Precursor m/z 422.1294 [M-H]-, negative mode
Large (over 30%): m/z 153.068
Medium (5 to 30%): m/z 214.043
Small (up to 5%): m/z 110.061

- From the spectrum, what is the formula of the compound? C21H21N5O3S
- Which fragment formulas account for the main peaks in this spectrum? 214.043 C11H8N3S-; 153.068 C7H9N2O2-; 110.061 C6H8NO-
- 2D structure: O=C(CCN1C(=O)NC2(CCCC2)C1=O)Nc1ccc(-c2cn3ccsc3n2)cc1
- Which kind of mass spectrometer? Bruker timsTOF Pro 2
- CE: 60 eV
- CCS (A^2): 214.2
